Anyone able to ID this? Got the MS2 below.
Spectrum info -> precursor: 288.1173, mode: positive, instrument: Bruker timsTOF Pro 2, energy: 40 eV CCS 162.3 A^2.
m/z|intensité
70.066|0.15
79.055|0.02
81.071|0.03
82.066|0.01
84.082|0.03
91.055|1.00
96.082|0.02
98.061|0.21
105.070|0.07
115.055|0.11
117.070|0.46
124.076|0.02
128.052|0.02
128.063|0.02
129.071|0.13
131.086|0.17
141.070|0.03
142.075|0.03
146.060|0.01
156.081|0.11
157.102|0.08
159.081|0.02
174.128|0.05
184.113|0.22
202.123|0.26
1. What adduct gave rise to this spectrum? [M+H]+
2. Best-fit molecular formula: C15H17N3OS
3. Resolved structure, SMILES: O=C(c1cnns1)N1CCCC1CCc1ccccc1
4. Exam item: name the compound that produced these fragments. 5-[2-(2-phenylethyl)pyrrolidine-1-carbonyl]-1,2,3-thiadiazole
